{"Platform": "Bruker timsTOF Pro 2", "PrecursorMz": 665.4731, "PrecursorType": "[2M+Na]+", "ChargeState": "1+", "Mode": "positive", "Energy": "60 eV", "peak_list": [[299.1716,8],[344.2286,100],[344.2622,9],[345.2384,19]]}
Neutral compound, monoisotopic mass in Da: 321.2416
Neutral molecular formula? C18H31N3O2
Unsaturation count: 5
